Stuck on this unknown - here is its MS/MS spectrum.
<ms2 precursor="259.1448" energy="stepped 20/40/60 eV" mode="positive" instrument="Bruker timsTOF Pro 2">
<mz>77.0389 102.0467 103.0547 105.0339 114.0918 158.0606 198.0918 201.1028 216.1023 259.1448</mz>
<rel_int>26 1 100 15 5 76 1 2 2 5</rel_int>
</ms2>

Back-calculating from [M+H]+, 259.1448 - 1.0073 yields a neutral mass of 258.1375 Da.
13 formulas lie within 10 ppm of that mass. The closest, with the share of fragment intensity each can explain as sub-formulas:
C8H18N8S 0.0 ppm, 56%
C6H20FN6O2P +2.3 ppm, 88%
C15H18N2O2 +2.7 ppm, 100%
C8H15FN8O +8.7 ppm, 99%
Parsimony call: C15H18N2O2 (+2.7 ppm, RDBE 8) beats C8H15FN8O, which covers the fragments equally but needs more heteroatom kinds.
My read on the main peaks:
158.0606 C10H8NO+, loss of C5H11NO
114.0918 C6H12NO+, loss of C9H7NO
77.0389 C6H5+, loss of C9H14N2O2; phenyl
The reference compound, o1c(-c2ccccc2)cnc1CN(CCO)C1CC1, has the formula C15H18N2O2.
